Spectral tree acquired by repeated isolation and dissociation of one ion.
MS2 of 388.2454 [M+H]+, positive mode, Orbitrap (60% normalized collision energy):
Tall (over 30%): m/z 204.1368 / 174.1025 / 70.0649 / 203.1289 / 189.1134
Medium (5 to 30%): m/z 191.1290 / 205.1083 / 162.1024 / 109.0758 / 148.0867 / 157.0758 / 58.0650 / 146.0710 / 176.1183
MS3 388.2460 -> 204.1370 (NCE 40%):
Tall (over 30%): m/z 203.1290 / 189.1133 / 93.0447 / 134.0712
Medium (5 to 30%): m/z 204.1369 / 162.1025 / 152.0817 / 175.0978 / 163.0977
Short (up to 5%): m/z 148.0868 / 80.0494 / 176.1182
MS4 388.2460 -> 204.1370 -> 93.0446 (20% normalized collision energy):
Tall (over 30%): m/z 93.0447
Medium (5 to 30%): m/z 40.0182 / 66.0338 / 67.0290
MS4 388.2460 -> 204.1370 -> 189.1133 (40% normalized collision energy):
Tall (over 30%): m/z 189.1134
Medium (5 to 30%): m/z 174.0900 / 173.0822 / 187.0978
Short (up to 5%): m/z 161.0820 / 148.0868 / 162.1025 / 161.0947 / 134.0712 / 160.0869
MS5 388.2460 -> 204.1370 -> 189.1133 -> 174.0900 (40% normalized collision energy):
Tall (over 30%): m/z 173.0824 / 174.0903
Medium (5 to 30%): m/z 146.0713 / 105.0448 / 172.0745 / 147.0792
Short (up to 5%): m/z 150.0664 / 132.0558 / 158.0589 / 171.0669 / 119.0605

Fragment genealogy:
C19H30N7O2+ -(C8H14N3O2)-> C11H16N4+ -(C6H11N2)-> C5H5N2+
C19H30N7O2+ -(C8H14N3O2)-> C11H16N4+ -(CH3)-> C10H13N4+ -(CH3)-> C9H10N4+
1. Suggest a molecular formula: C19H29N7O2
2. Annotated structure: CCc1noc(CN(C)C(=O)c2nc(C)c(C)c(N3CCC(N(C)C)C3)n2)n1
